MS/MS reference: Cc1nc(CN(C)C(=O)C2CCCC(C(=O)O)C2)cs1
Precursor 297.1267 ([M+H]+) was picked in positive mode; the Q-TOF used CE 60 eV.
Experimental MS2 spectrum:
Big peaks [> 30 %] at m/z 70.995, 79.054 [C6H7+], 81.070 [C6H9+], 112.022 [C5H6NS+].
Mid-size peaks [5–30 %] at m/z 77.039 [C6H5+].
Small peaks [≤ 5 %] at m/z 72.991, 114.019.
